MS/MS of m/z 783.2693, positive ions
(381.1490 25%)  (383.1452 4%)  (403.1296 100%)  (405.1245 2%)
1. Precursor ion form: [2M+Na]+
2. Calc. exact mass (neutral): 380.1406
3. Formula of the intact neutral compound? C18H24N2O5S
4. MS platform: Bruker timsTOF Pro 2
5. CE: stepped 20/40/60 eV
6. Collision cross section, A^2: 250.2
